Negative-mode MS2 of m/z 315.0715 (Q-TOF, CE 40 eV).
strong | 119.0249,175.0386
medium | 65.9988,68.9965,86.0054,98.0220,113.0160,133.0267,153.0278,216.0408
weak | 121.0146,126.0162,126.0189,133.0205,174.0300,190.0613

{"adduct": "[M-H]-", "candidate_formulas": "C11H18F2O6S (-1.4 ppm), C12H11F3N4O3 (+1.4 ppm), C9H13ClN8O3 (-3.6 ppm), C17H17ClN2S (-4.2 ppm), C11H13FN4O6 (-9.9 ppm); 66 CHNOPSFCl formulas within 10 ppm", "formula": "C12H11F3N4O3", "smiles": "c1cc(-c2noc(CC(=O)NCC(F)(F)F)n2)cnc1OC"}
